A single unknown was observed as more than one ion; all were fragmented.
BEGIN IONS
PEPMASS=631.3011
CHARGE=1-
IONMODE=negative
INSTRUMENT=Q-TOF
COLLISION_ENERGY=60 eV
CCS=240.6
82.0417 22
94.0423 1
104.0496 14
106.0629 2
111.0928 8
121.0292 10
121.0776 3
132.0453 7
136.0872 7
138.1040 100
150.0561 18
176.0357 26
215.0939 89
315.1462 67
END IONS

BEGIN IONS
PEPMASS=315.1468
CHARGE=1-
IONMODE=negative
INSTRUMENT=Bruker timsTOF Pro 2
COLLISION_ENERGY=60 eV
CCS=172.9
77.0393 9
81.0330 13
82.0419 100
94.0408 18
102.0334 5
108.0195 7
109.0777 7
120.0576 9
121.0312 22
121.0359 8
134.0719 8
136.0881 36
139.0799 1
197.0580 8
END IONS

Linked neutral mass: 316.1542 from 631.3011 as [2M-H]-, 316.1541 from 315.1468 as [M-H]-
- Give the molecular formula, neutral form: C16H20N4O3
- What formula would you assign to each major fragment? from the [2M-H]- precursor, 315.1462 C16H19N4O3-; 215.0939 C11H11N4O-; 176.0357 C9H6NO3-; 138.1040 C7H12N3-; 82.0417 C3H4N3-
- Write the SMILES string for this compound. CC(C)Cn1cc(NC(=O)NCc2ccc(C(=O)O)cc2)cn1
